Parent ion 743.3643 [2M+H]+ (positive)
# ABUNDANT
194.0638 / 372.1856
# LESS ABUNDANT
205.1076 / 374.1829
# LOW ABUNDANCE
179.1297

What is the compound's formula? C19H25N5OS. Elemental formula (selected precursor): C38H51N10O2S2+. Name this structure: N-[1-(2-cyclopentyl-4-methyl-1,3-thiazole-5-carbonyl)piperidin-4-yl]pyridazin-3-amine. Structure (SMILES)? Cc1nc(C2CCCC2)sc1C(=O)N1CCC(Nc2cccnn2)CC1. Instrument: Bruker timsTOF Pro 2. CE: 20/40/60 eV combined. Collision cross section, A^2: 275.9.
